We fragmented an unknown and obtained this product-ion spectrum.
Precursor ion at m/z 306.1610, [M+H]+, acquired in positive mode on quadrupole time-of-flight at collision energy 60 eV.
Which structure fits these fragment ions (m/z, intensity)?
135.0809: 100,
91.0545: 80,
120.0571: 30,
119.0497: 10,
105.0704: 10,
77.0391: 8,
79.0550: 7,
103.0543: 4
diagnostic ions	91.0545 = benzyl/tropylium; 77.0391 = phenyl
formula	C19H19N3O
groups	methoxy; aniline nitrogen; benzene ring
smiles	COc1ccc(CNc2ccc(-c3ccccc3)nn2)cc1C
